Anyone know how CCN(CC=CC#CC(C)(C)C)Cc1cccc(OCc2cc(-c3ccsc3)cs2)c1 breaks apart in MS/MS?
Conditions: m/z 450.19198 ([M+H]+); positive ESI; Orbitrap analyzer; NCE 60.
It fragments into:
m, 5–30 %: 77.03829 105.06968 135.02615. s, > 30 %: 79.05395 91.05397 93.06961 95.04888 178.99865.
